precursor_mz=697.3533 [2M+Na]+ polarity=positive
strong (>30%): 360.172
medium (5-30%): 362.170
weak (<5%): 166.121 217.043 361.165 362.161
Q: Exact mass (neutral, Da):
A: 337.1824
Q: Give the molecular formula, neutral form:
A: C17H27N3O2S
Q: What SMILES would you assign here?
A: Cc1cnc(C(NC(=O)NCC2(O)CCCCCC2)C2CC2)s1
Q: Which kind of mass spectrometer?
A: Bruker timsTOF Pro 2
Q: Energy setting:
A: 40 eV
Q: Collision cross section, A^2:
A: 266.7
